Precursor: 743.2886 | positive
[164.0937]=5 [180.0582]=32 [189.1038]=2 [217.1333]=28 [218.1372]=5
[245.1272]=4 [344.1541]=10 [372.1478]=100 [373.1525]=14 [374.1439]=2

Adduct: [2M+H]+
State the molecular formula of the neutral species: C20H22ClN3O2
Translate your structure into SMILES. c1ccc(N2CCCC(Nc3ccc(NC(=O)CC)cc3)C2=O)c(Cl)c1
MS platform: Bruker timsTOF Pro 2
Collision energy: 40 eV
CCS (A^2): 263.6
